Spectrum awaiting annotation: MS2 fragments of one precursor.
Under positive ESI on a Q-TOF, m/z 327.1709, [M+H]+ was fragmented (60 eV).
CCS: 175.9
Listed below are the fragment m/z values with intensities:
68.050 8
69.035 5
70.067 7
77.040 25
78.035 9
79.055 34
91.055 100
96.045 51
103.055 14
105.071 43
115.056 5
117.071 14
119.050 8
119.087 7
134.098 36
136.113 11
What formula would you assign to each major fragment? 134.098 C9H12N+, 105.071 C8H9+, 96.045 C5H6NO+, 91.055 C7H7+, 79.055 C6H7+. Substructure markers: 77.040 = phenyl. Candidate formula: C19H22N2O3. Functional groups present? urea; benzene ring; pyrrolidine. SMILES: O=C(NCC1COc2ccccc2O1)N1CC2C3C=CC(C3)C2C1. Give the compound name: (2R,6S)-N-[(2,3-dihydro-1,4-benzodioxin-2-yl)methyl]-4-azatricyclo[5.2.1.0,2,6]dec-8-ene-4-carboxamide.
